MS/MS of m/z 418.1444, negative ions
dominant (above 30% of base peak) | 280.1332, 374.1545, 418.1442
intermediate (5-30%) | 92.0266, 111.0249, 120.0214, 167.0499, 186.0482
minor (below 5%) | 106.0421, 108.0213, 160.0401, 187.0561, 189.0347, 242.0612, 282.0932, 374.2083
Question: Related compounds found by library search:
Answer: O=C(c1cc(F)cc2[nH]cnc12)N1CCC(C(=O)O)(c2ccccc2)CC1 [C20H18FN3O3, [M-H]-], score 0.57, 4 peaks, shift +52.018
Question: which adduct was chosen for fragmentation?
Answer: [M-H]-
Question: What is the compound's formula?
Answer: C25H22FNO4
Question: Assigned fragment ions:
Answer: 374.1545 C24H21FNO2-; 280.1332 C18H18NO2-; 186.0482 C12H7FO-; 167.0499 C12H7O-; 111.0249 C6H4FO-
Question: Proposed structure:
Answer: O=C(O)c1ccc(CN(CC2CC2)C(=O)c2ccc(Oc3ccccc3F)cc2)cc1
Question: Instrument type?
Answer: Orbitrap ID-X, MSn scans merged into one pseudo-MS2
Question: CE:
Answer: stepped or merged NCE 20/30/40/60
